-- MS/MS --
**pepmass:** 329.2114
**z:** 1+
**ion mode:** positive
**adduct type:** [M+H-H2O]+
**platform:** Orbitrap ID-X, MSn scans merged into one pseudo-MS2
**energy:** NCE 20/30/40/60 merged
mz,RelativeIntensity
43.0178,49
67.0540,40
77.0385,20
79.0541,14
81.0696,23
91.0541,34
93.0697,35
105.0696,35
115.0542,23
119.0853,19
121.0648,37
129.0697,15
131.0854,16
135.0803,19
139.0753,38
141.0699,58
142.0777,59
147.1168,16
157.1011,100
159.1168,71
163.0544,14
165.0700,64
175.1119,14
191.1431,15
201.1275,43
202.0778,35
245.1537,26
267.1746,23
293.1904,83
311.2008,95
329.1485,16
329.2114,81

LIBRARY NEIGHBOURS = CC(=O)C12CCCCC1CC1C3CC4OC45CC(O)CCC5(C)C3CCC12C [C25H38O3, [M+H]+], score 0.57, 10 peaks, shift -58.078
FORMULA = C21H30O4
NEUTRAL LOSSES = H2O (water) to 311.2008; H4O2 (two waters) to 293.1904
CLASS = Steroids and steroid derivatives / Oxosteroids
GROUPS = ketone; alcohol; steroid-type tetracycle
SMILES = CC(=O)C1=CCC2C3CC=C4CC(O)CC(O)C4(C)C3C(O)CC12C
